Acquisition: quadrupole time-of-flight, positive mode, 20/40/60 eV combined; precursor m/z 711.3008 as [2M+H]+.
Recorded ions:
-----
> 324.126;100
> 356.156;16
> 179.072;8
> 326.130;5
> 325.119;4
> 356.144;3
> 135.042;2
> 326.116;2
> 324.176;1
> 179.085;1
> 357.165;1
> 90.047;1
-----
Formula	C17H25NO5S
Fragments	324.126 C16H22NO4S+
Diagnostic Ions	135.042 = methylenedioxybenzyl or methoxybenzoyl
Rdbe	6
Groups	ester, methoxy, sulfonamide, benzene ring
Smiles	COC(=O)c1cc(CNS(=O)(=O)CC2CCCCC2)ccc1OC
